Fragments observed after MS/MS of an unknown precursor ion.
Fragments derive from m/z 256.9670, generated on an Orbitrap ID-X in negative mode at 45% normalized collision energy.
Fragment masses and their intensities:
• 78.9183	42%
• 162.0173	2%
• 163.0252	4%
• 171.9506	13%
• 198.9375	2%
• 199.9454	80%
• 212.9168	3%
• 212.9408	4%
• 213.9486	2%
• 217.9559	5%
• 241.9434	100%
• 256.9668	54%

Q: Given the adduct [M-H]-, what is the neutral mass? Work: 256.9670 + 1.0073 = 257.9743 Da.
Elemental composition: C7H7BrN4O2, -3.7 ppm, RDBE 6.
Assign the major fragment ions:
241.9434 C6H3BrN4O2-, loss of a methyl radical (CH3)
212.9408 C5H2BrN4O-, loss of C2H4O
163.0252 C6H3N4O2-, loss of CH3Br
78.9183 Br-, loss of C7H6N4O2; bromide
Class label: Imidazopyrimidines / Purines and purine derivatives
The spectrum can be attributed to 8-Bromotheophylline, C7H7BrN4O2, Cn1c(=O)c2[nH]c(Br)nc2n(C)c1=O.
